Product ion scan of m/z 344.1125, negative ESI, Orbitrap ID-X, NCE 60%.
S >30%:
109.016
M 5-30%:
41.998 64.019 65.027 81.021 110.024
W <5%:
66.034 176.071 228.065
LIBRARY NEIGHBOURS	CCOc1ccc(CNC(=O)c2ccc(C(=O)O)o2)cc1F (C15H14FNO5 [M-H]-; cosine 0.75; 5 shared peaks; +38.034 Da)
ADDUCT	[M-H]-
NEUTRAL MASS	345.1212
FORMULA	C18H19NO6
FRAGMENTS	176.071 C10H10NO2-, 110.024 C5H4NO2-, 109.016 C5H3NO2-, 81.021 C4H3NO-, 66.034 C4H4N-, 65.027 C4H3N-, 64.019 C4H2N-, 41.998 CNO-
DIAGNOSTIC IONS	41.998 = cyanate
SMILES	c1(CNC(=O)c2ccc(C(=O)O)o2)cc2c(cc1OCC)CC(C)O2
